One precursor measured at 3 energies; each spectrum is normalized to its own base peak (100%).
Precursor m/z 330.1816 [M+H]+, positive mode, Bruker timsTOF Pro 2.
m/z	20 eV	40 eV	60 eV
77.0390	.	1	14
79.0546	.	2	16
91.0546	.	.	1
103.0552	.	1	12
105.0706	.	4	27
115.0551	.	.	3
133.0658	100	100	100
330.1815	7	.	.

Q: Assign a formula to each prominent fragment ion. 133.0658 C9H9O+; 105.0706 C8H9+; 103.0552 C8H7+; 79.0546 C6H7+; 77.0390 C6H5+. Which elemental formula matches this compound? C18H23N3O3. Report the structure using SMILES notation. Cc1noc(CC2(O)CCCN(Cc3ccc4c(c3)CCO4)C2)n1.
